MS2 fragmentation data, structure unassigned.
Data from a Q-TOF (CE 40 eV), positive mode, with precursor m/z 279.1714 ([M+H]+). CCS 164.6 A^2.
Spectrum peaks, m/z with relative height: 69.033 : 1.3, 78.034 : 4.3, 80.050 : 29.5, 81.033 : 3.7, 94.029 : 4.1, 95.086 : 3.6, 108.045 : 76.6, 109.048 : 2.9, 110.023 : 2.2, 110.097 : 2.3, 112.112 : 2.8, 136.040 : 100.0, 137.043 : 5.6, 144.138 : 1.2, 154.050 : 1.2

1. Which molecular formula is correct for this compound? C15H22N2O3
2. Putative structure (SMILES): COCC1(C)CCN(C(=O)c2ncoc2C2CC2)CC1
